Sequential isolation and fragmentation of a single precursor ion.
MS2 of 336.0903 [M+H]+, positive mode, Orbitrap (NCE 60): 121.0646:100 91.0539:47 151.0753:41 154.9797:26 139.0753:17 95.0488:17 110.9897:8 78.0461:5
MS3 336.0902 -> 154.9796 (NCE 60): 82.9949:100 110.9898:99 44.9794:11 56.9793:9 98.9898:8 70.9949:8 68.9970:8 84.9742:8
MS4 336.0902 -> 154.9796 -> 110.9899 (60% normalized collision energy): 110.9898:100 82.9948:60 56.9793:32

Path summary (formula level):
C16H18NO5S+ -(C10H15NO2)-> C6H3O3S+ -(CO2)-> C5H3OS+
What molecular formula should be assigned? C16H17NO5S. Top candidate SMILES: COc1ccc(CN(C)C(=O)c2ccc(C(=O)O)s2)c(OC)c1.
